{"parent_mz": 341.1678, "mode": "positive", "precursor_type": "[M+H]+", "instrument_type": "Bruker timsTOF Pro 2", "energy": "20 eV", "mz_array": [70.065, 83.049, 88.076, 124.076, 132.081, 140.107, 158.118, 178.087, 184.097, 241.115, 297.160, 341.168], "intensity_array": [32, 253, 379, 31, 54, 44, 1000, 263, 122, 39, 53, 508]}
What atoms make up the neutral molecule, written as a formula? C17H22F2N2O3. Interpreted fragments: 178.087 C10H12NO2+, 158.118 C8H16NO2+, 88.076 C4H10NO+. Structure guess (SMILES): CC1CN(C(=O)NCCc2ccc(F)c(F)c2)CC2(CCOC2)O1. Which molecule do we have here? N-[2-(3,4-difluorophenyl)ethyl]-7-methyl-2,6-dioxa-9-azaspiro[4.5]decane-9-carboxamide.
